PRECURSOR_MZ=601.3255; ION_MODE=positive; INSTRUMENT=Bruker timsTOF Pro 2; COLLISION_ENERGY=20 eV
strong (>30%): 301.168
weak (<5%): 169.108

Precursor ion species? [2M+H]+. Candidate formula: C16H20N4O2. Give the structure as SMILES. [nH]1[nH]c(=O)nc1C1CCN(C(=O)CCc2ccccc2)CC1.
